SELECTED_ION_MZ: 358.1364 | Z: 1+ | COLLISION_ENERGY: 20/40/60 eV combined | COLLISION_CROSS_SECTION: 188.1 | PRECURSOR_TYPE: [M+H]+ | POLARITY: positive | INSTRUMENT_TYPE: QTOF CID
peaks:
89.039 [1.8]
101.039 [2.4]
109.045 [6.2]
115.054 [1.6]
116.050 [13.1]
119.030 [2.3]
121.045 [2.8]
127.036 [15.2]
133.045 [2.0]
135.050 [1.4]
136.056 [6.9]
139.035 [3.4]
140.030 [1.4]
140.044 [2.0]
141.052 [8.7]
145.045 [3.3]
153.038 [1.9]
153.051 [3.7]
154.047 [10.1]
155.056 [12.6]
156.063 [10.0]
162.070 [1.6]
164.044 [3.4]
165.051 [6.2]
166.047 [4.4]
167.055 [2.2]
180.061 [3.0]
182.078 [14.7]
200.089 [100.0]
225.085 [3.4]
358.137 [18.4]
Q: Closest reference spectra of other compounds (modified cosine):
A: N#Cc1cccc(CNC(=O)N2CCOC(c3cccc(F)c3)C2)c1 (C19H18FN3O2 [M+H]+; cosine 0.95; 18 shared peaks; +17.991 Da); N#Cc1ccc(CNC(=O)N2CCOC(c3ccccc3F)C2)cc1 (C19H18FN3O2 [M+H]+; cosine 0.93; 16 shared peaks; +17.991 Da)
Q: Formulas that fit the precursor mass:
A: C19H17F2N3O2 (+0.7 ppm), C11H21F6N3OS (-5.1 ppm), C17H19N5O2S (+8.9 ppm); 75 CHNOPSFCl formulas within 10 ppm
Q: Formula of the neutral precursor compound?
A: C19H17F2N3O2
Q: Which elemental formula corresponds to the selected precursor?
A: C19H18F2N3O2+
Q: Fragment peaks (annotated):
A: 200.089 C10H12F2NO+, 182.078 C10H10F2N+, 127.036 C7H5F2+
Q: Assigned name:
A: N-[(3-cyanophenyl)methyl]-2-(3,4-difluorophenyl)morpholine-4-carboxamide
Q: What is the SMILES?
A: N#Cc1cccc(CNC(=O)N2CCOC(c3ccc(F)c(F)c3)C2)c1
